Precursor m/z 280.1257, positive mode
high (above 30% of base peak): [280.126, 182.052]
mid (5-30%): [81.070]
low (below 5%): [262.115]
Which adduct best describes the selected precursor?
[M+H]+
Neutral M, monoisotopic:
279.1183
Which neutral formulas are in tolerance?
C14H15F2N3O (+0.4 ppm), C6H17ClF3N7 (-0.7 ppm), C9H21N5OS2 (-1.2 ppm), C17H14FN3 (+4.5 ppm), C10H22N3O2PS (+5.0 ppm); 10 CHNOPSFCl formulas within 5 ppm
Neutral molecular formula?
C14H15F2N3O
State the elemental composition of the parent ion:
C14H16F2N3O+
Note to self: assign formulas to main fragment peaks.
182.052 C8H6F2N3+, 81.070 C6H9+
What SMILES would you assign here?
OC1CCC(Nc2cnc3cc(F)c(F)cc3n2)CC1
Title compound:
(1r,4r)-4-[(6,7-difluoroquinoxalin-2-yl)amino]cyclohexan-1-ol
Instrument:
Orbitrap ID-X
Which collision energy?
20% (normalized)
